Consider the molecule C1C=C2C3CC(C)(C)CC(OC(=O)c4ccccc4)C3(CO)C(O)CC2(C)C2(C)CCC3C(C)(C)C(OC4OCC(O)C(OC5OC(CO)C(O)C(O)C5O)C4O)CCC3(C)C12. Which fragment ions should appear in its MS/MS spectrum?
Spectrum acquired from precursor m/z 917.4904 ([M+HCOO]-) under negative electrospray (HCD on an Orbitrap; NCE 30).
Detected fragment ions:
Product m/z	Rel. Int.
101.0241	100
121.0292	90
71.0135	87
161.0452	67
113.0241	67
73.0292	35
85.0292	32
89.0241	30
59.0135	20
131.0344	19
